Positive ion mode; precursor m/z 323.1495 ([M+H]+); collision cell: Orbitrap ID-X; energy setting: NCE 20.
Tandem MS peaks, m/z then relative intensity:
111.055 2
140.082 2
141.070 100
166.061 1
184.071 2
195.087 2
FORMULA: C18H18N4O2
SMILES: Cc1noc(C2CN(C(=O)NCc3cccc4ccccc34)C2)n1
